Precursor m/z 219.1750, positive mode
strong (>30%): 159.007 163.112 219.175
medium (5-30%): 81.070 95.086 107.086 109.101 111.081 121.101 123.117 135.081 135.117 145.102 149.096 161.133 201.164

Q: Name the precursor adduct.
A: [M+H]+
Q: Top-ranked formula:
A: C15H22O
Q: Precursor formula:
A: C15H23O+
Q: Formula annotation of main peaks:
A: 163.112 C11H15O+, 149.096 C10H13O+, 111.081 C7H11O+, 109.101 C8H13+, 81.070 C6H9+
Q: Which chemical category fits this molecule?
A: Sesquiterpenoids
Q: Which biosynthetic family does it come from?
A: Terpenoids / Sesquiterpenoids / Eremophilane sesquiterpenoids
Q: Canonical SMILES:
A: C=C(C)C1CCC2=CC(=O)CC(C)C2(C)C1
Q: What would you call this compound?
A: Nootkatone
Q: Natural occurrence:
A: Cyperus rotundus, Citrus maxima, among others
Q: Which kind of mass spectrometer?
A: Orbitrap ID-X
Q: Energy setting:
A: NCE 20
